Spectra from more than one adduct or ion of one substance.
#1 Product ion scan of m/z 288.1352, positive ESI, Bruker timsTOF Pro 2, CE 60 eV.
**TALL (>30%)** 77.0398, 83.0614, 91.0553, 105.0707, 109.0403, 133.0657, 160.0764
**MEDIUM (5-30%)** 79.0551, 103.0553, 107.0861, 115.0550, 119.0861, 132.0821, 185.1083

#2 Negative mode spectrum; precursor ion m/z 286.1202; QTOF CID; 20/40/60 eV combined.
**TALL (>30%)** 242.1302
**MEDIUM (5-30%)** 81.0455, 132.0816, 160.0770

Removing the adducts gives 287.1279 from 288.1352 as [M+H]+, 287.1275 from 286.1202 as [M-H]-.
FORMULA	C15H17N3O3
FRAGMENTS	from the [M+H]+ precursor, 133.0657 C9H9O+, 109.0403 C5H5N2O+, 105.0707 C8H9+, 91.0553 C7H7+, 83.0614 C4H7N2+
SMILES	Cc1cc(C)cc(C(NC(=O)c2ccnn2C)C(=O)O)c1
